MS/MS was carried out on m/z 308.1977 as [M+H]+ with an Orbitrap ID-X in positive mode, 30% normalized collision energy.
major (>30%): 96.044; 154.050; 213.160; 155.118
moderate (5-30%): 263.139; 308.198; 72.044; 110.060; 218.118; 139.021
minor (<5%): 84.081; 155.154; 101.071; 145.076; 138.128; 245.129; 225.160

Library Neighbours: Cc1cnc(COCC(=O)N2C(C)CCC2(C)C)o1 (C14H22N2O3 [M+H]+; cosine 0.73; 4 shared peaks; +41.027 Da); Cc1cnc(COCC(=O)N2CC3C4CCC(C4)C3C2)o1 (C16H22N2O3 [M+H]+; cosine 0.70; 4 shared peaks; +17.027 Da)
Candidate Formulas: C9H25N9OS (+0.5 ppm), C13H26FN3O4 (-1.0 ppm), C16H25N3O3 (+2.7 ppm); 6 CHNOPSFCl formulas within 5 ppm
Formula: C16H25N3O3
Precursor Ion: C16H26N3O3+
Fragments: 263.139 C14H19N2O3+; 213.160 C11H21N2O2+; 155.118 C8H15N2O+; 154.050 C7H8NO3+; 110.060 C6H8NO+; 96.044 C5H6NO+; 84.081 C5H10N+; 72.044 C3H6NO+
Smiles: Cc1cnc(COCC(=O)N2CCC3(CCCN3C)CC2)o1
